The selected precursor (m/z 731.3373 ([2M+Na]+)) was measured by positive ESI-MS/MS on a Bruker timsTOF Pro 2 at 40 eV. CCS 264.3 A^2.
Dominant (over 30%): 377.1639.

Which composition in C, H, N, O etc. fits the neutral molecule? C21H23FN2O2. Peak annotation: 377.1639 C21H23FN2NaO2+.
